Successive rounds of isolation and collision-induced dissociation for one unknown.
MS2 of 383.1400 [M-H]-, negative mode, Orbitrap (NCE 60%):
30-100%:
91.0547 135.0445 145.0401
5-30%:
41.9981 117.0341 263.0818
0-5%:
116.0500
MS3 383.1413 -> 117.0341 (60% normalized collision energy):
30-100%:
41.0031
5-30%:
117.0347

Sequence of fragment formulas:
C21H20FN2O4- -(C13H15FN2O3)-> C8H5O-
{"formula": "C21H21FN2O4", "smiles": "O=C(Cc1cccc(C(=O)O)c1)NC1CCN(C(=O)c2ccccc2F)CC1"}
